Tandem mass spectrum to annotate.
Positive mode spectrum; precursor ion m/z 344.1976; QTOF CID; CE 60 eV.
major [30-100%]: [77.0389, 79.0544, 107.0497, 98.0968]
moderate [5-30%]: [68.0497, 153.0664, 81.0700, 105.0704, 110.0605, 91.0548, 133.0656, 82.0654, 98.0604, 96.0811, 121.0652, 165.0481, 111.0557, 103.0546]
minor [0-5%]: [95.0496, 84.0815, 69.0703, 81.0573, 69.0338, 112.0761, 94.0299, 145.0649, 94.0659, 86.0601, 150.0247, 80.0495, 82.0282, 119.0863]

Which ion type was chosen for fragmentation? [M+H]+
What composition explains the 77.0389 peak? C6H5+
Formula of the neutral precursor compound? C19H25N3O3
How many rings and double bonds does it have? 9
Notes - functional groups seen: urea; benzene ring; piperidine
SMILES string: Cc1noc(C)c1CNC(=O)N1CCC(COc2ccccc2)CC1
